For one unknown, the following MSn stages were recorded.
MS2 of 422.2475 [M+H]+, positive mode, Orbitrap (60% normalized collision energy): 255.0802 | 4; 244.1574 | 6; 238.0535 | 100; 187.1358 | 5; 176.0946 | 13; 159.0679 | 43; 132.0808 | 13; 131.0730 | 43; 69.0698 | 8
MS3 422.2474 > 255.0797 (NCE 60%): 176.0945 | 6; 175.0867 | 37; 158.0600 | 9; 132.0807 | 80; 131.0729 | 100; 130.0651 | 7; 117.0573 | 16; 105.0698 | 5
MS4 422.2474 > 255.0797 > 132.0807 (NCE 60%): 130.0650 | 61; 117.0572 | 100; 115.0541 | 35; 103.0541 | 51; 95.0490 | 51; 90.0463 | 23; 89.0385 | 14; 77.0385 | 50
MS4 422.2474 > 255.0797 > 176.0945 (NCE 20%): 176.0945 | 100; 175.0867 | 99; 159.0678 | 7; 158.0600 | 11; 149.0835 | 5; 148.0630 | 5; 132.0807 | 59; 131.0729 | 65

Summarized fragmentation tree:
C22H36N3O3S+ -(C11H21N)-> C11H15N2O3S+ -(C2H5NO3S)-> C9H10N+
C22H36N3O3S+ -(C11H21N)-> C11H15N2O3S+ -(CH3O2S)-> C10H12N2O+
Question: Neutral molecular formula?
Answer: C22H35N3O3S
Question: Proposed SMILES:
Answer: CC1CCN(C(CNC(=O)c2ccc3c(c2)CCCN3S(C)(=O)=O)C(C)C)CC1
